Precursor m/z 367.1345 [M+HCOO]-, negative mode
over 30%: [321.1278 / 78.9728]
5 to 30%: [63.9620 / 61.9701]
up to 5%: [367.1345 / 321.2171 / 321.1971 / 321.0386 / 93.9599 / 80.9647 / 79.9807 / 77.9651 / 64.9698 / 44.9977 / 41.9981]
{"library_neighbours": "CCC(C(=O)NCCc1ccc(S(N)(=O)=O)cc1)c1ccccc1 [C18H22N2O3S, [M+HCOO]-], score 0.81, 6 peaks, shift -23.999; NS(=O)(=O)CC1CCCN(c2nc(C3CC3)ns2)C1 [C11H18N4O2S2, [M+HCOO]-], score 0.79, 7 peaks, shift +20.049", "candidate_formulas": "C11H17F3N6O2 (-0.7 ppm), C13H20F6O2 (-1.4 ppm), C14H27O4PS (-1.5 ppm), C15H27ClO3S (-2.0 ppm), C16H22N2O3S (+3.7 ppm); 22 CHNOPSFCl formulas within 5 ppm", "formula": "C16H22N2O3S", "rdbe": "7", "smiles": "NS(=O)(=O)Cc1cccc(C(=O)NC2CC23CCCCC3)c1", "instrument": "Orbitrap ID-X", "collision_energy": "merged NCE 15/20/60"}
